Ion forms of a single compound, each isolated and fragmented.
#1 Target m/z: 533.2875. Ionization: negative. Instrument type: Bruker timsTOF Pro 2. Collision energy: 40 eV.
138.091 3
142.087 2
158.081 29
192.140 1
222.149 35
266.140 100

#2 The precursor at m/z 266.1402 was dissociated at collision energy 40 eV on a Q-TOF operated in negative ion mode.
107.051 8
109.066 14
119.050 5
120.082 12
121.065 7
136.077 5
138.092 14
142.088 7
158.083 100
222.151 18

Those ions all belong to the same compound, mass 267.1474 from 533.2875 as [2M-H]-, 267.1475 from 266.1402 as [M-H]-.
Which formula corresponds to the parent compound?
C14H21NO4
Formula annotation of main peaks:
from the [M-H]- precursor, 222.151 C13H20NO2-, 158.083 C7H12NO3-, 138.092 C8H12NO-, 120.082 C8H10N-, 109.066 C7H9O-
Predicted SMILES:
O=C(O)CN(C(=O)C1CC=CCC1)C1CCOCC1
